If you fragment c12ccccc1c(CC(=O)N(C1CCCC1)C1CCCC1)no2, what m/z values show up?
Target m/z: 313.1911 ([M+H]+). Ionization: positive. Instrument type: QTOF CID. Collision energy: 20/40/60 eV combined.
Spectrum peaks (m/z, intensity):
77.039 8
102.034 4
104.050 10
105.034 4
132.045 46
159.056 12
160.040 64
177.067 43
245.129 100
313.193 11
